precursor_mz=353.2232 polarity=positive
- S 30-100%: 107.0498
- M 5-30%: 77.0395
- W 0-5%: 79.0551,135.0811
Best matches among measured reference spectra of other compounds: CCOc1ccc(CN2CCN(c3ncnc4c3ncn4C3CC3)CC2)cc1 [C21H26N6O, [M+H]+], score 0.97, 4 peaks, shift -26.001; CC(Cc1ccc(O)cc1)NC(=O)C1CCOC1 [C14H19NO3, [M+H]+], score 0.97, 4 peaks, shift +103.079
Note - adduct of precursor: [M+H]+
Which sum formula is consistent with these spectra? C22H28N2O2
Q: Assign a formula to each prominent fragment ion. 107.0498 C7H7O+, 77.0395 C6H5+
What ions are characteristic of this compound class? 107.0498 = hydroxybenzyl, 77.0395 = phenyl
Q: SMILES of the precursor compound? CCOc1ccc(CN(C)CC(=O)NC2CCCc3ccccc32)cc1
Which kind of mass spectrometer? Bruker timsTOF Pro 2
Energy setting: 60 eV
Collision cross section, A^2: 194.0
